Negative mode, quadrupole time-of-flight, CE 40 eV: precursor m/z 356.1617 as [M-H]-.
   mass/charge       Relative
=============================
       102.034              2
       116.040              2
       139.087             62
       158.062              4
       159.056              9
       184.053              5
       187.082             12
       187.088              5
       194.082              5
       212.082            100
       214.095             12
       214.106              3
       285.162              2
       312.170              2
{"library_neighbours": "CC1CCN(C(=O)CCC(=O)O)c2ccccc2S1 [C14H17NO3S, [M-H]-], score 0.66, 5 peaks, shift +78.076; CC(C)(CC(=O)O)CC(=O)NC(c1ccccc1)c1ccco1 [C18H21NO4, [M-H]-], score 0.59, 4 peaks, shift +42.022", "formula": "C19H23N3O4", "smiles": "n1oc(CC(C)(C)C)nc1-c1cccc(C(=O)N2CCCC2C(=O)O)c1"}
